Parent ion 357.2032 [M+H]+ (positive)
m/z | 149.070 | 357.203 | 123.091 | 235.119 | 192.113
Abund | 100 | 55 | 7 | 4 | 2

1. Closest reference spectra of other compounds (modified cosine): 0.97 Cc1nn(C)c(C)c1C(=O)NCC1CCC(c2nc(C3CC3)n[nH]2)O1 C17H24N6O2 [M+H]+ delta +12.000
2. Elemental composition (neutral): C18H24N6O2
3. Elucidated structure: CN(C)c1ncccc1C(=O)NCC1CCC(c2nc(C3CC3)n[nH]2)O1
4. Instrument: Orbitrap ID-X
5. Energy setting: 20% (normalized)
